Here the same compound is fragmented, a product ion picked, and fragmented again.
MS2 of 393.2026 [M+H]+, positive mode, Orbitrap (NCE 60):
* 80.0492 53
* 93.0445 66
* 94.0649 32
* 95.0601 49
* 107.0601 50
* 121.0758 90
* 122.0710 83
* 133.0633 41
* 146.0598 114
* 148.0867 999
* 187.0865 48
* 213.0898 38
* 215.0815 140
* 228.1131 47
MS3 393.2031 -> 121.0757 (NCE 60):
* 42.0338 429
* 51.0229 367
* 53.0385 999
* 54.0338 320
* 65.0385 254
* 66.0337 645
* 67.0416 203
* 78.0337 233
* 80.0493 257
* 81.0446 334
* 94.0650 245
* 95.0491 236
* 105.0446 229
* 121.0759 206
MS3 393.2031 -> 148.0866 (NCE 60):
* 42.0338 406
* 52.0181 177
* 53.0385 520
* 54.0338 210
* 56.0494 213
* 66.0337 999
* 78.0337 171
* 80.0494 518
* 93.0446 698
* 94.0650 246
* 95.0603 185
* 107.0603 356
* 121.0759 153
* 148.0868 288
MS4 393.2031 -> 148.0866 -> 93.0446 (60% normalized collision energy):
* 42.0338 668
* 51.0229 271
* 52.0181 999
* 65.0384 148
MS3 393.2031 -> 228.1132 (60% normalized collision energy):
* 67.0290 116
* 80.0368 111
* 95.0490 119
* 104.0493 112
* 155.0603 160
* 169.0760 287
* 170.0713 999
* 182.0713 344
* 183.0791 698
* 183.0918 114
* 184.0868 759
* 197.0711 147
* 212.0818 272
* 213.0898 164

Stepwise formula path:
C21H25N6O2+ -(C14H16N4O2)-> C7H9N2+
C21H25N6O2+ -(C13H15N3O2)-> C8H10N3+ -(C3H5N)-> C5H5N2+
C21H25N6O2+ -(C8H11N3O)-> C13H14N3O+
- What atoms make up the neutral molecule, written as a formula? C21H24N6O2
- Structure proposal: COc1cccc(-c2cc(C(=O)N(C)C3CN(c4ccc(C)nn4)C3)n(C)n2)c1
